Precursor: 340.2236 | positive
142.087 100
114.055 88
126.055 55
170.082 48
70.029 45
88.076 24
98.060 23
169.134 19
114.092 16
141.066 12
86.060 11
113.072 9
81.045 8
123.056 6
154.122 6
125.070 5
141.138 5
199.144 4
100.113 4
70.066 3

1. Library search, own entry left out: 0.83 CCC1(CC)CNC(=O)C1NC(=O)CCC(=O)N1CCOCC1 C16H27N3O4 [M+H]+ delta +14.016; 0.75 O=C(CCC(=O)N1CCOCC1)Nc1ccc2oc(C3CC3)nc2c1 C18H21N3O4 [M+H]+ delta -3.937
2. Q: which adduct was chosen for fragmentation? [M+H]+
3. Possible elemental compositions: C17H29N3O4 (+1.5 ppm), C17H32ClF2NO (+6.7 ppm), C14H33N3O4S (-8.4 ppm), C13H25N9O2 (+9.4 ppm); 23 CHNOPSFCl formulas within 10 ppm
4. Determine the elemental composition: C17H29N3O4
5. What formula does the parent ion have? C17H30N3O4+
6. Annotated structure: CC(C)CN1CCN(C(=O)CCC(=O)N2CCOCC2)C(C)C1=O
7. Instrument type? Bruker timsTOF Pro 2
8. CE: 60 eV
9. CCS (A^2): 189.9
